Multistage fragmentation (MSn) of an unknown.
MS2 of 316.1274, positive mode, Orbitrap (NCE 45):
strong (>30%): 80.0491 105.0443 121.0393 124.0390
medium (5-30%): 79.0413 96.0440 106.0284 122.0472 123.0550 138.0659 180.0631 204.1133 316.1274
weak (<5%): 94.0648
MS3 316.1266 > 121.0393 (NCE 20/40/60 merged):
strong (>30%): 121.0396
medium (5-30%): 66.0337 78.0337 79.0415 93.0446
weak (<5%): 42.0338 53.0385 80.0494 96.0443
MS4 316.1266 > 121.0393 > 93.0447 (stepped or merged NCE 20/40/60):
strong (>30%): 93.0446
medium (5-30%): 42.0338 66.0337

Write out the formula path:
C14H17F3N3O2+ -(C8H12F3NO)-> C6H5N2O+ -(CO)-> C5H5N2+
Question: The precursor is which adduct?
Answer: [M+H]+
Question: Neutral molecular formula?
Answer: C14H16F3N3O2
Question: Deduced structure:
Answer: CC(C)CC1=NN(C(=O)c2ccncc2)C(O)(C(F)(F)F)C1
